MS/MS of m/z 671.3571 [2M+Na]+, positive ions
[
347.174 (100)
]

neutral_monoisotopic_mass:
324.1838
Composition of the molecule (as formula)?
C20H24N2O2
Instrument:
Bruker timsTOF Pro 2
Energy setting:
20 eV
Collision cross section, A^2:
254.3
